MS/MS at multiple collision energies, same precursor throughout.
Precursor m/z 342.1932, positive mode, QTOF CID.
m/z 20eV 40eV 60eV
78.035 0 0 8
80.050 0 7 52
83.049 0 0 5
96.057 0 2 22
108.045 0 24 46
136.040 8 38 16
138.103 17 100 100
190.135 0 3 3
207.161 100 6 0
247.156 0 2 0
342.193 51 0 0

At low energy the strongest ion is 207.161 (C11H19N4+), but at high energy 138.103 (C7H12N3+) outgrows it.
ADDUCT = [M+H]+
FORMULA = C18H23N5O2
SMILES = O=C(Cn1ccccc1=O)N1CCCC1c1nnc2n1CCCCC2
